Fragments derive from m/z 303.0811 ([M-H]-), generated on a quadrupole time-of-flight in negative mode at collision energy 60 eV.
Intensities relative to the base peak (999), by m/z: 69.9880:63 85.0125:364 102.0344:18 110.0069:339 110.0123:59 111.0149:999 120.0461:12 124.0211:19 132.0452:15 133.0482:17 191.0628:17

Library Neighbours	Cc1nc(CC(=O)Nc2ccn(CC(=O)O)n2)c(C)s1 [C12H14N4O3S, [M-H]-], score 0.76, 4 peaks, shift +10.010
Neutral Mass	304.0882
Candidate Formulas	C15H16N2O3S (+0.7 ppm), C8H16N8OS2 (-1.6 ppm), C9H19Cl2FN4O2 (+4.8 ppm); 60 CHNOPSFCl formulas within 10 ppm
Formula	C15H16N2O3S
Smiles	Cc1nc(C)c(CCNC(=O)c2cccc(C(=O)O)c2)s1
